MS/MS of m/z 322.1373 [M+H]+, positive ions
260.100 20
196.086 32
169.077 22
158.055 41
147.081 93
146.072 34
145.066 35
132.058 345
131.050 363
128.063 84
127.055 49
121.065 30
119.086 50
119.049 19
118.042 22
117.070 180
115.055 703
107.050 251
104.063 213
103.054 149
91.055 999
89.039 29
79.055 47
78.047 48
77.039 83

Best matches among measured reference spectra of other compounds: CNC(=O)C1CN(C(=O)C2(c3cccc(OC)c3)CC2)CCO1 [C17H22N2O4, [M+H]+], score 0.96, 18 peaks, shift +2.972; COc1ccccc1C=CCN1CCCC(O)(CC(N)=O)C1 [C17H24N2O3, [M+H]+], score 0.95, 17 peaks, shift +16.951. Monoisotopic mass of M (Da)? 321.1289. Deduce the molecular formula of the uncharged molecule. C16H17F2N3O2. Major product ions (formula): 196.086 C12H10N3+; 121.065 C8H9O+; 117.070 C9H9+; 103.054 C8H7+; 91.055 C7H7+; 79.055 C6H7+; 77.039 C6H5+. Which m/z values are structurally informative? 77.039 = phenyl. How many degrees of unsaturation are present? 9. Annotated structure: COc1cccc(C2(C(=O)Nc3ccn(CC(F)F)n3)CC2)c1. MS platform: Bruker timsTOF Pro 2. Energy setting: 60 eV. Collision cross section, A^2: 176.1.
